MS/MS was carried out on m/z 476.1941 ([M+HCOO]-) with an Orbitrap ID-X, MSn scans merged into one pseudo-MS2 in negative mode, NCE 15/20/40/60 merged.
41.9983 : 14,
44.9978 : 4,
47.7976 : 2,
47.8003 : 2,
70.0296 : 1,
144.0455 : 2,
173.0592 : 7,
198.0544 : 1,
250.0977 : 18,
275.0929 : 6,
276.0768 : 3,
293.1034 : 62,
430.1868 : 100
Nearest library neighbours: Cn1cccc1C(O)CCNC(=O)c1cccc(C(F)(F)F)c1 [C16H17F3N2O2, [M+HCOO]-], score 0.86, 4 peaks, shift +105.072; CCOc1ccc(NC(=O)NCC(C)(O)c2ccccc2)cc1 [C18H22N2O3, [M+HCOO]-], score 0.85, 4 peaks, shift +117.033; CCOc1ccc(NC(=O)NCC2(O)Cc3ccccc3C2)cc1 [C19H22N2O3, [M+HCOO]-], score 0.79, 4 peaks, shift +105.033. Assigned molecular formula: C24H25N5O3. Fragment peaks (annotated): 430.1868 C24H24N5O3-, 293.1034 C16H13N4O2-, 250.0977 C15H12N3O-. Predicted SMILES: C=CC(=O)N1CCCC(n2nc(-c3ccc(Oc4ccccc4)cc3)c(C(N)=O)c2N)C1. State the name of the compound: Btk inhibitor 2.
